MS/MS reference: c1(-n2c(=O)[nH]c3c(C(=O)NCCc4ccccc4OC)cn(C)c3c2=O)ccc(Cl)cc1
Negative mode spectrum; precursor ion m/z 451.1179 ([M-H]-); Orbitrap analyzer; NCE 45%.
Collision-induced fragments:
41.998 <40>
89.023 <100>
119.049 <10>
121.040 <56>
135.055 <9>
136.050 <13>
149.022 <31>
151.989 <10>
164.045 <88>
272.138 <22>
274.037 <61>
283.094 <41>
298.118 <18>
317.042 <28>
